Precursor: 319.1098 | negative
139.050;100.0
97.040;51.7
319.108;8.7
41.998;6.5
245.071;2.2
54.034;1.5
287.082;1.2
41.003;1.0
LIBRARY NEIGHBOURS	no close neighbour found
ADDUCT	[M-H]-
FORMULA	C16H17FN2O4
PRECURSOR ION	C16H16FN2O4-
CLASS	Benzenoids > Benzene and substituted derivatives > Halobenzenes
SMILES	COC(=O)C1C(c2cccc(F)c2)c2c([nH][nH]c2=O)CC1(C)O
NAME	methyl 4-(3-fluorophenyl)-3,6-dihydroxy-6-methyl-4,5,6,7-tetrahydro-1H-indazole-5-carboxylate
INSTRUMENT	Orbitrap ID-X
COLLISION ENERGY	merged NCE 15/20/30/60
